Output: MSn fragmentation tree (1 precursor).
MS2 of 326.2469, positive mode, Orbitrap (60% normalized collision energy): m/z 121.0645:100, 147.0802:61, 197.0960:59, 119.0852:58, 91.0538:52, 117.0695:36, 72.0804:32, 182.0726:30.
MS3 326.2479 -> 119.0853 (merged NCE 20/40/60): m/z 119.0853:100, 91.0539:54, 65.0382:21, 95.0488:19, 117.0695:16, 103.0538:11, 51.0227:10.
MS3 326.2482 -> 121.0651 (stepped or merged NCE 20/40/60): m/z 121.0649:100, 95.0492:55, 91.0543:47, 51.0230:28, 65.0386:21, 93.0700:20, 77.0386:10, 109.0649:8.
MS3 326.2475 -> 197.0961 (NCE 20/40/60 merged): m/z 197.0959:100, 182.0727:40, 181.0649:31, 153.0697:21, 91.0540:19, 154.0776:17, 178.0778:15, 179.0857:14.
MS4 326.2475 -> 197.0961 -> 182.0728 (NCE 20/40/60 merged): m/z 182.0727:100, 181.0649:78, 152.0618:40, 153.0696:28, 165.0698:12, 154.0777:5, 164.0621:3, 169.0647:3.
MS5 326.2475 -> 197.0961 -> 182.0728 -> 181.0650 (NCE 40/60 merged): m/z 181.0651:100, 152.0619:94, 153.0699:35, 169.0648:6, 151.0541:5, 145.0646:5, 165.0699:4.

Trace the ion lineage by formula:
C22H32NO+ -(C13H21NO)-> C9H11+
C22H32NO+ -(C14H23N)-> C8H9O+
C22H32NO+ -(C8H19N)-> C14H13O+ -(CH3)-> C13H10O+ -(H)-> C13H9O+
1. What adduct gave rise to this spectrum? [M+H]+
2. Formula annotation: C22H31NO
3. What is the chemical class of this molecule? Benzene and substituted derivatives / Diphenylmethanes
4. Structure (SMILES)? Oc1ccc(C)cc1C(CCN(C(C)C)C(C)C)c1ccccc1
5. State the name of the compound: tolterodine
